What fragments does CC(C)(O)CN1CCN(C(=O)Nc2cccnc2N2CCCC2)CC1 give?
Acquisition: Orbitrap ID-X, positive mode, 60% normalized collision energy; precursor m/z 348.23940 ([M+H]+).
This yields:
55.05395 6
56.04924 3
59.04887 4
84.08041 2
91.05384 24
112.11165 3
120.05526 10
131.06009 7
136.05028 28
141.13833 9
148.05027 100
171.07614 3
188.08183 16
190.09740 68
